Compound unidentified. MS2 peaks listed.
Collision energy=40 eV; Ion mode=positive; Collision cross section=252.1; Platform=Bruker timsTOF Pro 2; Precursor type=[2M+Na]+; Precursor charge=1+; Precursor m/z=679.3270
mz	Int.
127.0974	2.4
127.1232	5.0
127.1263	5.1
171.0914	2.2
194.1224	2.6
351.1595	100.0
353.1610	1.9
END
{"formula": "C18H21FN4O", "smiles": "Cc1ccc(C(=O)N2CCC(N(C)Cc3ncccn3)C2)cc1F"}
